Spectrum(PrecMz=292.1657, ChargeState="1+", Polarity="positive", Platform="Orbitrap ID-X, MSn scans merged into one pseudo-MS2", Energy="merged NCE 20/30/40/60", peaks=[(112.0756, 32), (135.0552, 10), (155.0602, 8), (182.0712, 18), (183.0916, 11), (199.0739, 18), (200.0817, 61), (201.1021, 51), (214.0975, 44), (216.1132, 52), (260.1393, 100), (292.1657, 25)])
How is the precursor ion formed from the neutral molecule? [M+H]+. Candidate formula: C15H21N3O3. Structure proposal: COC1(CNc2cc(C)nc3onc(C)c23)CCOCC1.
